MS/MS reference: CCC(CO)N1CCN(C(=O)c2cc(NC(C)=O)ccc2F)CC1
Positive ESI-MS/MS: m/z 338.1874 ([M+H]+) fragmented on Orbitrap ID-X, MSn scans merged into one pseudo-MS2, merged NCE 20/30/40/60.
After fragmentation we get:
strong (>30%): 57.0134 83.0291 108.0443 [C6H6NO+] 110.0400 [C6H5FN+] 180.0455 [C9H7FNO2+] 223.0878 [C11H12FN2O2+]
medium (5-30%): 43.0179 [C2H3O+] 63.0229 80.0494 [C5H6N+] 90.0338 [C6H4N+] 111.0240 137.0509 [C7H6FN2+] 138.0349 [C7H5FNO+] 249.1034 [C13H14FN2O2+] 266.1299 [C13H17FN3O2+] 338.1871 [C17H25FN3O3+]
